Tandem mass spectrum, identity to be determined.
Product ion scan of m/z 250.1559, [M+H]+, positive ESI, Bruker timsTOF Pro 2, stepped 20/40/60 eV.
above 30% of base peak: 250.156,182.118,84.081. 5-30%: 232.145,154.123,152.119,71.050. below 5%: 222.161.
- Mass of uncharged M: 249.1477
- What's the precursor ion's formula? C13H20N3O2+
- Which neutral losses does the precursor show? H2O (water) to 232.145; CO (carbon monoxide) to 222.161
- Chemical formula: C13H19N3O2
- Suggested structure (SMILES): O=C(C1CCCO1)N1CCCC(n2cccn2)C1
- What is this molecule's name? 1-(oxolane-2-carbonyl)-3-(1H-pyrazol-1-yl)piperidine
